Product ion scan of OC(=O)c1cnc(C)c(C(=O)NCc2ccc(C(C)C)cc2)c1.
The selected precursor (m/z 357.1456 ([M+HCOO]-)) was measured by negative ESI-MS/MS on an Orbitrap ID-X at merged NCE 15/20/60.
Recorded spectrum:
41.998[27](CNO-)  92.051[6](C6H6N-)  135.056[14](C7H7N2O-)  267.150[13](C17H19N2O-)  311.140[100](C18H19N2O3-)
